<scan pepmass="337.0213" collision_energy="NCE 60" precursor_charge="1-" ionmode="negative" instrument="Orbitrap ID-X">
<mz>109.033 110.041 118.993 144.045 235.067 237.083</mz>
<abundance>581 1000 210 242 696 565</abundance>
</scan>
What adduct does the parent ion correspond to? [M+Cl]-
Empirical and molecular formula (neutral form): C15H11FN2O2S
Structural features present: aniline nitrogen, sulfonamide, benzene ring, pyridine, aryl fluoride
Molecule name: N-(3-fluorophenyl)quinoline-6-sulfonamide
Structural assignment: O=S(=O)(Nc1cccc(F)c1)c1ccc2ncccc2c1
